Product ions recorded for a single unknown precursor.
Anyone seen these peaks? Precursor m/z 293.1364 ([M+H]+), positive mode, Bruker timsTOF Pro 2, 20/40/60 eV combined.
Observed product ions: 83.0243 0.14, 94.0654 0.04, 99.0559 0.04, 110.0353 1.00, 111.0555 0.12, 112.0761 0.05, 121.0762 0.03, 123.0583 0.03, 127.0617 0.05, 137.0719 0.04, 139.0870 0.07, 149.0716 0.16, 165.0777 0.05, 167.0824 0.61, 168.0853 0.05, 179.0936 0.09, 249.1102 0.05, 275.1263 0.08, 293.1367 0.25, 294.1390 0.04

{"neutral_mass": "292.1284", "precursor_ion": "C12H17N6O3+", "fragments": "167.0824 C8H11N2O2+; 149.0716 C8H9N2O+; 111.0555 C5H7N2O+; 110.0353 C4H4N3O+; 83.0243 C3H3N2O+", "formula": "C12H16N6O3", "rdbe": "8", "groups": "amide; pyrazole", "smiles": "c1(OC2COCC2NC(=O)c2cnn(C)n2)cnn(C)c1"}
